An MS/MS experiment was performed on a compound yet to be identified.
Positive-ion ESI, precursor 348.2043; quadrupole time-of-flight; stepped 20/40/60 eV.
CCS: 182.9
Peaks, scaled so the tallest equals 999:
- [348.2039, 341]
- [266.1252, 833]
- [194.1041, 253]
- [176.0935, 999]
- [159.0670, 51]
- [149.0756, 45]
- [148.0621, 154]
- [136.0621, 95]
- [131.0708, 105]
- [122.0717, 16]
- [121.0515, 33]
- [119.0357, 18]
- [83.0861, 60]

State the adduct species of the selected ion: [M+H]+. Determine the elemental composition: C17H25N5O3. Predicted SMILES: CC(OC1CCCCC1)C(=O)OCCCn1cnc2c(N)ncnc21.
